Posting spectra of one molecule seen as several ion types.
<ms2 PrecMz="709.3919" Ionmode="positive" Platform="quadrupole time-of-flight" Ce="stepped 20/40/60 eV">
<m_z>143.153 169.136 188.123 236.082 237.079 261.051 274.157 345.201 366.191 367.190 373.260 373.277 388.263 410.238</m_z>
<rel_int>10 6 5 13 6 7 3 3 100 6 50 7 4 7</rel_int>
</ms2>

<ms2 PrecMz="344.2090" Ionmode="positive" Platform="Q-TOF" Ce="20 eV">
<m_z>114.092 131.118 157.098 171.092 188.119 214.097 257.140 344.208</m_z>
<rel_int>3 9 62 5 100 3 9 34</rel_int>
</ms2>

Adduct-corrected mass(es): 343.2013 from 709.3919 as [2M+Na]+, 343.2017 from 344.2090 as [M+H]+.
Q: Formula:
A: C18H25N5O2
Q: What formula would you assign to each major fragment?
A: from the [2M+Na]+ precursor, 366.191 C18H25N5NaO2+
Q: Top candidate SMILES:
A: O=C(NCCc1ccn(-c2ccccc2)n1)NCCN1CCOCC1
